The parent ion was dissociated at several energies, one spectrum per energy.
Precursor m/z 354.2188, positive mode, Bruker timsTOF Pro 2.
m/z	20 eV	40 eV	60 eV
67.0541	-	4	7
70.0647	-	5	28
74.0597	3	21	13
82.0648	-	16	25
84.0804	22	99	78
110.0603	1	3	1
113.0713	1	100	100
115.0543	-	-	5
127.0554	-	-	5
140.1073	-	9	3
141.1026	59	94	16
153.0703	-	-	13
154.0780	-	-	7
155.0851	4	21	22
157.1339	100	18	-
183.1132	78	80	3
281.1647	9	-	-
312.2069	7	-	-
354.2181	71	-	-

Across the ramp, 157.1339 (C8H17N2O+) is the base peak at the low end and 113.0713 (C5H9N2O+) at the high end.
Question: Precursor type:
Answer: [M+H]+
Question: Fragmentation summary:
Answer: 183.1132 C9H15N2O2+; 157.1339 C8H17N2O+; 155.0851 C12H11+; 153.0703 C12H9+; 141.1026 C7H13N2O+; 113.0713 C5H9N2O+; 84.0804 C5H10N+; 82.0648 C5H8N+
Question: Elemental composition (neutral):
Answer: C21H27N3O2
Question: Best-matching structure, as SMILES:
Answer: CC(=O)N(C)C1CCN(C(=O)NCCc2cccc3ccccc23)CC1
